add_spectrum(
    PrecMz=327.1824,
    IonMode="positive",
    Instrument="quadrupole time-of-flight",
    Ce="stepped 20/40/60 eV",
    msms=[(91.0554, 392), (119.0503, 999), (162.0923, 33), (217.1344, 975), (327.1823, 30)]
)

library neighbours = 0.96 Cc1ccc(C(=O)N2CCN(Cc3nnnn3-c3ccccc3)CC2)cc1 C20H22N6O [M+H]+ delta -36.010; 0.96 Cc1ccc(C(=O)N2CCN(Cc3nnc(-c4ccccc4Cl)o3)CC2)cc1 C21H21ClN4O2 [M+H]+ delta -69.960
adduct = [M+H]+
candidate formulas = C10H24ClFN8O (+1.7 ppm), C18H22N4O2 (+2.6 ppm), C10H27ClN8S (-5.1 ppm), C11H19FN10O (+7.3 ppm); 33 CHNOPSFCl formulas within 10 ppm
formula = C18H22N4O2
smiles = c1(CN2CCN(C(=O)c3ccc(C)cc3)CC2)nc(C2CC2)no1
